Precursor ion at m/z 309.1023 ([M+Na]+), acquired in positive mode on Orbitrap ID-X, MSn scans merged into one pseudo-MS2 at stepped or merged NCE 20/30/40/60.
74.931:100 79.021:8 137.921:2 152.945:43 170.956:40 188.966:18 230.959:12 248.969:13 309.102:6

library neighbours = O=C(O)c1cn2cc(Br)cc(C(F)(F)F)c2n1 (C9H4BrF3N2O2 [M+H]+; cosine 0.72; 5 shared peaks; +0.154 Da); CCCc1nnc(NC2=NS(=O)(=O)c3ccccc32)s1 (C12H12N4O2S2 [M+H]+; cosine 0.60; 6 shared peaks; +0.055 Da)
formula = C16H18N2OS
precursor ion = C16H18N2NaOS+
groups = amide, benzene ring, thiazole
smiles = CC1(C)CC1C(=O)NCc1csc(-c2ccccc2)n1
